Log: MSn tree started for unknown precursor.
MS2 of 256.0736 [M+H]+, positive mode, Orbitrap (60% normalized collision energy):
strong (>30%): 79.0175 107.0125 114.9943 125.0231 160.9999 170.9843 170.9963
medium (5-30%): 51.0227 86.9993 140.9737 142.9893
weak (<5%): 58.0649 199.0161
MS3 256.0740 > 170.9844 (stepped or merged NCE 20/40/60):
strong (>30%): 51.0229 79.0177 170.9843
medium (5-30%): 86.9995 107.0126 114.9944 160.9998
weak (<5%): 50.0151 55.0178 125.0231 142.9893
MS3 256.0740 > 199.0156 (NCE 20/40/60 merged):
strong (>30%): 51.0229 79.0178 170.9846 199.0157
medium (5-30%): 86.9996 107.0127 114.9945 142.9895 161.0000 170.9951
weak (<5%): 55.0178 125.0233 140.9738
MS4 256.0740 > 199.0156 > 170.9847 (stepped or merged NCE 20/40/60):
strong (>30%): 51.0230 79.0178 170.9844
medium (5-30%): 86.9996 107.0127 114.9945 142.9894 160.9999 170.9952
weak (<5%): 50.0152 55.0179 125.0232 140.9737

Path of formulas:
C12H15ClNO3+ -(C5H11N)-> C7H4ClO3+
C12H15ClNO3+ -(C3H7N)-> C9H8ClO3+ -(C2H4)-> C7H4ClO3+
Question: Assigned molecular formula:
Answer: C12H14ClNO3
Question: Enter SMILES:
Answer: CCOc1cc(C(=O)NC2CC2)cc(Cl)c1O
